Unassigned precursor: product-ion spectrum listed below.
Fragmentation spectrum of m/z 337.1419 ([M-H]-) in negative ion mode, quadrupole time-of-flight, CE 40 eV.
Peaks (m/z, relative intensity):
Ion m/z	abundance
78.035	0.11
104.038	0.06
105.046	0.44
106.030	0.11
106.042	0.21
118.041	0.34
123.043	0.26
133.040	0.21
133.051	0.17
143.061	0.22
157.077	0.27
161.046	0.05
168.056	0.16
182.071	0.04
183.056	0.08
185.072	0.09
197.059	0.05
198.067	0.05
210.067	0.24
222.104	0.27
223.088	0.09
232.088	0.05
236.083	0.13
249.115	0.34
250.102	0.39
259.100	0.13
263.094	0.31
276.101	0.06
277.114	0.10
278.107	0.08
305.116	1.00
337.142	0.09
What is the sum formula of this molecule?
C17H18N6O2
Deduced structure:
COC1CN(C(=O)c2cc(-n3cccc3)ccn2)CC1c1c[nH]nn1
